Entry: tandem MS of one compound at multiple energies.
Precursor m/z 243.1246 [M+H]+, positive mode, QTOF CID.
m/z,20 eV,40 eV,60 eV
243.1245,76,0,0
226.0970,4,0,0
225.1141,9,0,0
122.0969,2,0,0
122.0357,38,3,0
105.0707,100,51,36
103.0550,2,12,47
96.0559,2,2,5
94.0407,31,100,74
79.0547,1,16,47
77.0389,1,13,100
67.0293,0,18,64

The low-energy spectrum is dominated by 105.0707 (C8H9+), the high-energy spectrum by 77.0389 (C6H5+).
Key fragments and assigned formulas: 122.0357 C5H4N3O+, 105.0707 C8H9+, 103.0550 C8H7+, 94.0407 C4H4N3+, 79.0547 C6H7+, 77.0389 C6H5+. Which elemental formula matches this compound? C13H14N4O. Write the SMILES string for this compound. n1ccnc(N)c1C(=O)NCCc1ccccc1. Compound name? 3-amino-N-(2-phenylethyl)pyrazine-2-carboxamide.
